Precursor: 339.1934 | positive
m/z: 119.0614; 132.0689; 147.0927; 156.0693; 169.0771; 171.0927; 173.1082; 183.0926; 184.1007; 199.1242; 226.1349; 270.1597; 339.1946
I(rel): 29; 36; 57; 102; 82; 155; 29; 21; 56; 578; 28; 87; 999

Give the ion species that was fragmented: [M+H]+. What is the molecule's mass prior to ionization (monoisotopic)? 338.1855. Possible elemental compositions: C18H22N6O (+1.8 ppm), C13H22F4N6 (+5.7 ppm), C17H26N2O5 (+5.8 ppm); 36 CHNOPSFCl formulas within 10 ppm. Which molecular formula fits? C18H22N6O. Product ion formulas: 270.1597 C16H20N3O+, 199.1242 C13H15N2+, 171.0927 C11H11N2+, 169.0771 C11H9N2+, 156.0693 C10H8N2+. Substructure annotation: amide; benzene ring; pyrrolidine; imidazole. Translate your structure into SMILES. CCn1c(C2CCCN2C(=O)C(C)n2cncn2)nc2ccccc21. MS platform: Bruker timsTOF Pro 2. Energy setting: stepped 20/40/60 eV. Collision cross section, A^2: 176.2.
